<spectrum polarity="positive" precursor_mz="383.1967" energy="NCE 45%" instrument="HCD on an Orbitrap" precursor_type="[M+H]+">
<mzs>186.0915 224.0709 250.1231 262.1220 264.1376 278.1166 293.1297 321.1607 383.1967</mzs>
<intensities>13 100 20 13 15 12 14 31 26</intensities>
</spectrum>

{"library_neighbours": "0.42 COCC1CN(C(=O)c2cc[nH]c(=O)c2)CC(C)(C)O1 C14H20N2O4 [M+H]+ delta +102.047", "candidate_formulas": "C14H28ClFN6O3 (-0.3 ppm), C22H26N2O4 (+0.4 ppm), C17H27ClN6O2 (+2.7 ppm); 34 CHNOPSFCl formulas within 5 ppm", "formula": "C22H26N2O4", "precursor_ion": "C22H27N2O4+", "smiles": "CC=C1CN2CCC34C(=Nc5ccc(OC)cc53)C2CC1C4(CO)C(=O)OC", "name": "Nerbobscurine"}
